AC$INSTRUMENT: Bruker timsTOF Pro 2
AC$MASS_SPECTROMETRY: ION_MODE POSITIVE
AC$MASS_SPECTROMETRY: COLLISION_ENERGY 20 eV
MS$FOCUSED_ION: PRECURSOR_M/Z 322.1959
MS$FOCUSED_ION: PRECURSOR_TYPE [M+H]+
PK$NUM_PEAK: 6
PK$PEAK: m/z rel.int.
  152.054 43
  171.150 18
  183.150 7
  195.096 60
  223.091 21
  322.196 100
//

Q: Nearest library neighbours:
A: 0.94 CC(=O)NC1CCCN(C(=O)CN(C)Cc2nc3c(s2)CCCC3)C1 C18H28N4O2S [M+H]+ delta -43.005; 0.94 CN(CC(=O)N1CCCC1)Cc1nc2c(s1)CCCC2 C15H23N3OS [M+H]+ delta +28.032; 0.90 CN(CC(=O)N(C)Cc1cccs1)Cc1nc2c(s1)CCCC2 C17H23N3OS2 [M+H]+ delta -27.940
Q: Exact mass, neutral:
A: 321.1875
Q: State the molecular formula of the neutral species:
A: C17H27N3OS
Q: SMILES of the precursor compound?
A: CC1CCCN(C(=O)CN(C)Cc2nc3c(s2)CCCC3)C1
